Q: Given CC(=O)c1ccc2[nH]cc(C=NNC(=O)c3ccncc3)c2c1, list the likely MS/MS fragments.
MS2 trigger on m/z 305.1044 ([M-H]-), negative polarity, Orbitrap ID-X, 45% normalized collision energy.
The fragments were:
**INTENSE, 30-100%** 183.0553,41.9980,185.0710
**MODERATE, 5-30%** 158.0602,140.0372,116.0373,121.0400
**FAINT, 0-5%** 305.1032
